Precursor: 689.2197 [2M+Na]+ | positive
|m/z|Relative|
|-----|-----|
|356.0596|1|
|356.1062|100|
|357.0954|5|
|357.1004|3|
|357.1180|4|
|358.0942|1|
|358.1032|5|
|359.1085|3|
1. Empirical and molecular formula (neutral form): C16H19N3O3S
2. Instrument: Bruker timsTOF Pro 2
3. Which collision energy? 20 eV
4. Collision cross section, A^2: 258.1
